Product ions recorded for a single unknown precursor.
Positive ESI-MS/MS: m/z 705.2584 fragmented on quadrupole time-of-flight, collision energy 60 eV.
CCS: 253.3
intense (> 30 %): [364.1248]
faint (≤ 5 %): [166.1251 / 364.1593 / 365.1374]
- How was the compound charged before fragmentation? [2M+Na]+
- Molecular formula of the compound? C16H18F3N3O2
- Top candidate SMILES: Cc1nc2c(C(=O)NCC3CCN(CC(F)(F)F)C3)cccc2o1
